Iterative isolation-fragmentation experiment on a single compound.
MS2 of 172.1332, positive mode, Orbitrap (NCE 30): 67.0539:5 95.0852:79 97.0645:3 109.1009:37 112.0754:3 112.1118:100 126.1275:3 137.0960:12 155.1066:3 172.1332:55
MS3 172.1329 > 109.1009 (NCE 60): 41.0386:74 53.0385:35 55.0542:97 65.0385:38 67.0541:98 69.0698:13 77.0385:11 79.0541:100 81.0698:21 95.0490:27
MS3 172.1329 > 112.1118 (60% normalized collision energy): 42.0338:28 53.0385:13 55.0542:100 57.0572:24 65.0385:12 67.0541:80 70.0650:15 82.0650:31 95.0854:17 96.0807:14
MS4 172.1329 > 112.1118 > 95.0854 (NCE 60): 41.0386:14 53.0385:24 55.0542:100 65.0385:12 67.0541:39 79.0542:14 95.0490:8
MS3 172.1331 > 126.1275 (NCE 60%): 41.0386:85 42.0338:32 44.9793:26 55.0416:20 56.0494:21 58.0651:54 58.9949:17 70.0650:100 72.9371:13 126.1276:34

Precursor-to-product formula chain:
C9H18NO2+ -(CH5NO2)-> C8H13+
C9H18NO2+ -(C2H4O2)-> C7H14N+ -(H3N)-> C7H11+
C9H18NO2+ -(CH2O2)-> C8H16N+
Adduct: [M+H]+
Formula: C9H17NO2
Smiles: CC1(C)CCC(C)(CC(=O)O)N1
